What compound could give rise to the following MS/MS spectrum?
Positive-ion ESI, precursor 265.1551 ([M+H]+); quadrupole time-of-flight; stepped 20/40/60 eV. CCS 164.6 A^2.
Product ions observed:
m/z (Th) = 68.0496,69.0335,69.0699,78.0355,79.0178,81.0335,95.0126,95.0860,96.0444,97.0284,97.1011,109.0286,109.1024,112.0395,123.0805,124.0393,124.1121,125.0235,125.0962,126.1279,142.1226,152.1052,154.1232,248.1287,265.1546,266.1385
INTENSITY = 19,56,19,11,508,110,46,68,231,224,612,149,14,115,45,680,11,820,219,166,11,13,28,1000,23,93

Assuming [M+H]+, what neutral mass results? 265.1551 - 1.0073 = 264.1478 Da.
Only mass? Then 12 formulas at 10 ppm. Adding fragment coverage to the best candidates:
C7H20N8OS -1.0 ppm, 40%
C14H20N2O3 +1.6 ppm, 98%
C12H22F2N2S +2.5 ppm, 52%
C11H21FN2O4 -2.7 ppm, 42%
Peak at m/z 124.0393: consistent with C6H6NO2+ from C14H20N2O3, impossible for C12H22F2N2S.
The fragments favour C14H20N2O3 (+1.6 ppm; RDBE 6).
Explained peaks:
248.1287 C14H18NO3+, loss of ammonia (H3N)
126.1279 C8H16N+, loss of C6H5NO3
125.0962 C8H13O+, loss of C6H8N2O2
124.0393 C6H6NO2+, loss of C8H15NO
109.0286 C6H5O2+, loss of C8H16N2O
97.1011 C7H13+, loss of C7H8N2O3
97.0284 C5H5O2+, loss of C9H16N2O
96.0444 C5H6NO+, loss of C9H15NO2
79.0178 C5H3O+, loss of C9H18N2O2
The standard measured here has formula C14H20N2O3 and structure NC(=O)c1ccc(CNC(=O)C2CCCCCC2)o1.
